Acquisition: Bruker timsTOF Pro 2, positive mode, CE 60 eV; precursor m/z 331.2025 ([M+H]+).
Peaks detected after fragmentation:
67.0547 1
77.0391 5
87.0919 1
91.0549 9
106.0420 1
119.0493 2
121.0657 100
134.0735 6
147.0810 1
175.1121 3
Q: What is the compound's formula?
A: C19H26N2O3
Q: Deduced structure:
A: c1cc(C2(C(=O)N3CCN(C(C)=O)CC3)CCCC2)ccc1OC
Q: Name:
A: 1-{4-[1-(4-methoxyphenyl)cyclopentanecarbonyl]piperazin-1-yl}ethan-1-one
